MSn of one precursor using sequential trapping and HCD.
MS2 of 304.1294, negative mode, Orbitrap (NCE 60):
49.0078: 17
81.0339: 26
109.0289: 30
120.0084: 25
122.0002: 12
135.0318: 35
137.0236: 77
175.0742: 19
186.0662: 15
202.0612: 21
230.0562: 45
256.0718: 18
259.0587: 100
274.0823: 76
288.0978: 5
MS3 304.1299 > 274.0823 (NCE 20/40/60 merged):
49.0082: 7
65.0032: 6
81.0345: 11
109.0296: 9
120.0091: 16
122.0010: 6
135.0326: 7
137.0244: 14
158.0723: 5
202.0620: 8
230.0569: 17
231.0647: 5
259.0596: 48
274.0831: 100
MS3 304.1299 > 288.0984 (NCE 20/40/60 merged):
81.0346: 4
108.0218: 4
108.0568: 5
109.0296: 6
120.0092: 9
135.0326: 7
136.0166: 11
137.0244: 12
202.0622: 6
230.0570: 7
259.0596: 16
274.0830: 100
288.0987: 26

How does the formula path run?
C15H18N3O4- -(C2H6)-> C13H12N3O4-
C15H18N3O4- -(CH4)-> C14H14N3O4-
{"adduct": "[M-H]-", "formula": "C15H19N3O4", "smiles": "COc1cc(C(=O)Nc2cc(C)nn2C)cc(OC)c1OC"}
